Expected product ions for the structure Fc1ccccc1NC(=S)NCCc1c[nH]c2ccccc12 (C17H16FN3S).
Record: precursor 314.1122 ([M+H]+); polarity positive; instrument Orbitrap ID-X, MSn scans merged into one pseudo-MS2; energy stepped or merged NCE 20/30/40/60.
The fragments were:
144.0806 100 / 115.0541 17 / 117.0697 14 / 143.0728 13 / 91.0541 12
117.0572 10 / 314.1120 7 / 171.0386 7 / 89.0384 4 / 65.0385 4
63.0228 4 / 203.0637 3
